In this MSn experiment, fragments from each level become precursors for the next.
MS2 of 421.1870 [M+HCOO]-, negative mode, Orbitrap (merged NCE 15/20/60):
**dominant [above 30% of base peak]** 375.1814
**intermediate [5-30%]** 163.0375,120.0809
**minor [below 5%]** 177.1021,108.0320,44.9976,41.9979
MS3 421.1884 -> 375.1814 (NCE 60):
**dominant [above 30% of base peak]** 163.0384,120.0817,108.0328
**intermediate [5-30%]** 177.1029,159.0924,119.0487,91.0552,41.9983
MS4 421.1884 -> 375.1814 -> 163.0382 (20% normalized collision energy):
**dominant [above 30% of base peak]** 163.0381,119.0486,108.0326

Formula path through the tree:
C23H25N4O4- -(CH2O2)-> C22H23N4O2- -(C15H18N)-> C7H5N3O2-
Formula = C22H24N4O2
Smiles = Cc1cccc(C)c1NC(=O)CNC(=O)c1cnn(Cc2ccccc2)c1C
